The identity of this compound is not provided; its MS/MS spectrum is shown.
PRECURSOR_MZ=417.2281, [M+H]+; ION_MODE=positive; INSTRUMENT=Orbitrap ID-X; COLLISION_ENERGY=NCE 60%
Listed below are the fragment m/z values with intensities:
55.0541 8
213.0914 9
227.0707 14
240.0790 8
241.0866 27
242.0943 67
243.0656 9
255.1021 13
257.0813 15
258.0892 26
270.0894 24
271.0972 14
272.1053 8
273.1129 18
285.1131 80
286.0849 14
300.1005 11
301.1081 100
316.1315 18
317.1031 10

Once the [M+H]+ adduct is accounted for, M = 417.2281 - 1.0073 = 416.2208 Da.
5 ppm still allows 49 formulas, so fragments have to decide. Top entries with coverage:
C24H32O6 +2.2 ppm, 100%
C22H34F2O3S +2.8 ppm, 77%
C14H30F2N6O6 +3.2 ppm, 65%
Fragment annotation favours C24H32O6, with a +2.2 ppm error and RDBE of 9.
Interpreting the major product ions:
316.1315 C18H20O5+, loss of C6H13O
301.1081 C17H17O5+, loss of C7H16O
286.0849 C16H14O5+, loss of C8H19O
285.1131 C17H17O4+, loss of C7H16O2
273.1129 C16H17O4+, loss of C8H16O2
271.0972 C16H15O4+, loss of C8H18O2
270.0894 C16H14O4+, loss of C8H19O2
Output: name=schisandrin A; formula=C24H32O6; smiles=COc1cc2c(c(OC)c1OC)-c1c(cc(OC)c(OC)c1OC)CC(C)C(C)C2
NPClassifier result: Shikimates and Phenylpropanoids; Lignans
Reported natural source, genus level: Schisandra
